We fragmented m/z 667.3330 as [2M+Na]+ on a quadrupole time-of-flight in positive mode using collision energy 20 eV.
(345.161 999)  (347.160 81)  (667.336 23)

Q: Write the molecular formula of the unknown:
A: C17H26N2O2S
Q: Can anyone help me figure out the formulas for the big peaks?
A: 345.161 C17H26N2NaO2S+
